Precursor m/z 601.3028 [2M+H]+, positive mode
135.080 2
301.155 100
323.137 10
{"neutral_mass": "300.1474", "formula": "C17H20N2O3", "fragments": "301.155 C17H21N2O3+", "smiles": "COc1ccc(C)cc1CN(C)C(=O)c1ccn(C)c(=O)c1", "instrument": "Bruker timsTOF Pro 2", "collision_energy": "20 eV", "ccs": "240.2"}
